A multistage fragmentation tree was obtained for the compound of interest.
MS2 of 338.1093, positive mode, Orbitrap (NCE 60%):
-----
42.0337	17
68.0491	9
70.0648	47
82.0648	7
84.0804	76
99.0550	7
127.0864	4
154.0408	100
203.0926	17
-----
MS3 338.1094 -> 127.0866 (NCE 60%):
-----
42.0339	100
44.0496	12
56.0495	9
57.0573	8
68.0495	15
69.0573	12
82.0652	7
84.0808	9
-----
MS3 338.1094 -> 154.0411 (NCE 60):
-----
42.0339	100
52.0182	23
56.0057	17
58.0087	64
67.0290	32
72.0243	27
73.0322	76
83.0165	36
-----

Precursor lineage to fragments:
C11H18F2N5O3S+ -(C5H13FN2O2S)-> C6H5FN3O+
Adduct	[M+H]+
Formula	C11H17F2N5O3S
Name	N-[5-(difluoromethyl)-1-methyl-1H-pyrazol-4-yl]-3-(methylsulfamoyl)pyrrolidine-1-carboxamide
Smiles	n1cc(NC(=O)N2CCC(S(=O)(=O)NC)C2)c(C(F)F)n1C
